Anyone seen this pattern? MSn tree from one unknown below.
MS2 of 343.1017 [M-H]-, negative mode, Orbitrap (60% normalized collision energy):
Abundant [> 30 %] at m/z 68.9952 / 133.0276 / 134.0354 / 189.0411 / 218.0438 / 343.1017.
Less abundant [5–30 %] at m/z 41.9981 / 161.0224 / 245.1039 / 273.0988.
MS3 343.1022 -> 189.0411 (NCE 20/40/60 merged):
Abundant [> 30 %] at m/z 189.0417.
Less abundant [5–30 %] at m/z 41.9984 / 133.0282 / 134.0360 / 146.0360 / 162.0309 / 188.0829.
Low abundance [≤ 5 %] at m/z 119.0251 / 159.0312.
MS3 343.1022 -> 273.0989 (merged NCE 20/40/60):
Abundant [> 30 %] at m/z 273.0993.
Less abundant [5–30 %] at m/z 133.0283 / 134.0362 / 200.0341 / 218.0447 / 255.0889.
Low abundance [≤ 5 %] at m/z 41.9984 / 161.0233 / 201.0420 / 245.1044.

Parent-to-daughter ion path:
C14H14F3N4O3- -(C6H9F3O)-> C8H5N4O2-
C14H14F3N4O3- -(CHF3)-> C13H13N4O3-
Q: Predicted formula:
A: C14H15F3N4O3
Q: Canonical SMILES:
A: CC1(C)CN(C(=O)c2cnc3[nH]c(=O)[nH]c3c2)CC(C(F)(F)F)O1
